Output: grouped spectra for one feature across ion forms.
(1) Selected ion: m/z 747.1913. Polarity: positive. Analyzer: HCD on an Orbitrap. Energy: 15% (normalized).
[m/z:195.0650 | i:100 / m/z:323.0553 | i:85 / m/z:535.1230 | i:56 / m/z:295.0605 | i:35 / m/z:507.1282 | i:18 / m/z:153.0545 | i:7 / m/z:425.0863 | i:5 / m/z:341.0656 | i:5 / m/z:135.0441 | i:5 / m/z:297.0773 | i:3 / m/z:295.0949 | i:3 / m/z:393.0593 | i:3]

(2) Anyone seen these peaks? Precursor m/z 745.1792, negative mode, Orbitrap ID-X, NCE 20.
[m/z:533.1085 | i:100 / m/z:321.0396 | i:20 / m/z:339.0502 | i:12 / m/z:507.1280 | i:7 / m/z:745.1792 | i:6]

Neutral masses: 746.1840 from 747.1913 as [M+H]+; 746.1865 from 745.1792 as [M-H]-.
Formula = C38H34O16
Fragments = from the [M+H]+ precursor, 535.1230 C28H23O11+, 507.1282 C27H23O10+, 323.0553 C18H11O6+, 295.0605 C17H11O5+, 195.0650 C10H11O4+
Np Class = Shikimates and Phenylpropanoids; Lignans; Neolignans
Smiles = COC(=O)C(Cc1ccc(O)c(O)c1)OC(=O)C=Cc1ccc(O)c2c1C(C(=O)OC(Cc1ccc(O)c(O)c1)C(=O)OC)C(c1ccc(O)c(O)c1)O2
Name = Dimethyl lithospermate B
